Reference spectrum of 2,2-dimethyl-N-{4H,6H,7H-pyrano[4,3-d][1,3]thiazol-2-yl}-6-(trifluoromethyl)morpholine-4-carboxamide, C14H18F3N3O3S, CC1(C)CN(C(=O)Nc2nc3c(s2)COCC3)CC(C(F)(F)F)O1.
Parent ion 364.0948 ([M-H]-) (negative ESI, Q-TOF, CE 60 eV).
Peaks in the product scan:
above 30% of base peak	150.9972
5-30%	125.0182
below 5%	82.9838, 91.0296, 107.9922, 152.9928
